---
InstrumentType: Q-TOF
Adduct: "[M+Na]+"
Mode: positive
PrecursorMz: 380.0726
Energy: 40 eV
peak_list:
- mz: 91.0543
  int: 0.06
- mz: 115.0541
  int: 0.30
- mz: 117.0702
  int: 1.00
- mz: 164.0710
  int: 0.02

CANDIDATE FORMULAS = C19H16FNO3S (-0.3 ppm), C13H15F4NO6 (-0.5 ppm), C14H12ClN9O (-5.5 ppm); 102 CHNOPSFCl formulas within 10 ppm
FORMULA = C19H16FNO3S
DIAGNOSTIC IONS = 91.0543 = benzyl/tropylium
NAME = 2-(4-fluorophenyl)-4-[(3-phenylprop-2-ene-1-sulfonyl)methyl]-1,3-oxazole
SMILES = O=S(=O)(CC=Cc1ccccc1)Cc1coc(-c2ccc(F)cc2)n1
